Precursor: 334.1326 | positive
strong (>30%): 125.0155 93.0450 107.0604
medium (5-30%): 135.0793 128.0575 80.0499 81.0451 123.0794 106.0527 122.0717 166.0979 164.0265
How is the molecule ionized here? [M+H]+
Give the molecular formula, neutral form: C17H20ClN3O2
Peak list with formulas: 135.0793 C9H11O+; 125.0155 C7H6Cl+; 107.0604 C6H7N2+; 106.0527 C6H6N2+; 93.0450 C5H5N2+
Functional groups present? alcohol, methoxy, benzene ring, pyrrolidine, pyrimidine, aryl chloride
Identify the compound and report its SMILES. COCc1nc(C)cc(N2CCC(O)C2c2ccc(Cl)cc2)n1
What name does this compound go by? rac-(2R,3R)-2-(4-chlorophenyl)-1-[2-(methoxymethyl)-6-methylpyrimidin-4-yl]pyrrolidin-3-ol
MS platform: Bruker timsTOF Pro 2
Which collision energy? 60 eV
Collision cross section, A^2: 180.6
